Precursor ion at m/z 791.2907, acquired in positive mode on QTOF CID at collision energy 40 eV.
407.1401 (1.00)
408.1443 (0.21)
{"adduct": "[2M+Na]+", "formula": "C21H24N2O3S", "precursor_ion": "C42H48N4NaO6S2+", "fragments": "407.1401 C21H24N2NaO3S+"}
